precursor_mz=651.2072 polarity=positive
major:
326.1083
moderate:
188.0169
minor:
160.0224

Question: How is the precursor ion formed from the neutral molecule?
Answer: [2M+H]+
Question: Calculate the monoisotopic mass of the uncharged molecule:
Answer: 325.0997
Question: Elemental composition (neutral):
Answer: C16H15N5OS
Question: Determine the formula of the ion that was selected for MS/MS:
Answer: C32H31N10O2S2+
Question: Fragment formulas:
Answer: 326.1083 C16H16N5OS+, 188.0169 C10H6NOS+, 160.0224 C9H6NS+
Question: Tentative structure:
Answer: Cc1nnc2n1CCN(C(=O)c1cnc(-c3ccccc3)s1)C2
Question: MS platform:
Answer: Bruker timsTOF Pro 2
Question: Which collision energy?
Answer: 20/40/60 eV combined
Question: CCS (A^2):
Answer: 235.6
